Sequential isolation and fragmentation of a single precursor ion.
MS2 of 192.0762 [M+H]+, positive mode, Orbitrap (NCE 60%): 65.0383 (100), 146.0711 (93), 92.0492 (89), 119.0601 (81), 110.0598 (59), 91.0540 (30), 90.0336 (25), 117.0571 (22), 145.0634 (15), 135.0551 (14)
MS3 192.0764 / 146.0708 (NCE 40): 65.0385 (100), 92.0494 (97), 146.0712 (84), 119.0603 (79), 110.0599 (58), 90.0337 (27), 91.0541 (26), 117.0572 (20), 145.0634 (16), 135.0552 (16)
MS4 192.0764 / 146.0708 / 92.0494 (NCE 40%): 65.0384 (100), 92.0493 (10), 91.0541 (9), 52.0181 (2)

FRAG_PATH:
C9H10N3O2+, minus CH2O2 gives C8H8N3+, minus C2H2N2 gives C6H6N+
Neutral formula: C9H9N3O2. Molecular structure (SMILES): Cc1cnc2c(cnn2CC(=O)O)c1.
